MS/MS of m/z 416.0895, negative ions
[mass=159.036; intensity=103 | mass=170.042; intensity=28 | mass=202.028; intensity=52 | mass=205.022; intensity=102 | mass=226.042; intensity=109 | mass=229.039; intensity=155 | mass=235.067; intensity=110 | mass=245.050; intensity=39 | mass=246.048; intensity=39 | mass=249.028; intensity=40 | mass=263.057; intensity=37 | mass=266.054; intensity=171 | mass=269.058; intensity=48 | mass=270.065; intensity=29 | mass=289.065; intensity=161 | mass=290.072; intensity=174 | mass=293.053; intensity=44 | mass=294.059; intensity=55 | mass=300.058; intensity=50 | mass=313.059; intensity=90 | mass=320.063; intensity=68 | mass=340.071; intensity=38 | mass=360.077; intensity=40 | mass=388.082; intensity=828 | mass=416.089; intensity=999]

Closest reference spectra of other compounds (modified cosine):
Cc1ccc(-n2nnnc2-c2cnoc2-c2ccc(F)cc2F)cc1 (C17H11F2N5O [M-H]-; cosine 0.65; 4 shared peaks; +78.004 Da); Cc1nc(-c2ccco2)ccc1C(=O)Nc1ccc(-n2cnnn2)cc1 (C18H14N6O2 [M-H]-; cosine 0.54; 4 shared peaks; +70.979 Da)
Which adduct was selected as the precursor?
[M-H]-
Exact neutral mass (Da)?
417.0961
Provide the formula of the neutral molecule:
C18H11F4N7O
Give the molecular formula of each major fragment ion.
313.059 C17H8F3N2O-; 289.065 C12H7F2N6O-; 229.039 C10H5F4N2-; 159.036 C9H4FN2-
Determine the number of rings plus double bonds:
15
SMILES:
O=C(Nc1cccc(-c2nnn[nH]2)c1)c1cnn(-c2ccc(F)cc2)c1C(F)(F)F
Instrument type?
Bruker timsTOF Pro 2
Energy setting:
stepped 20/40/60 eV
CCS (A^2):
213.5
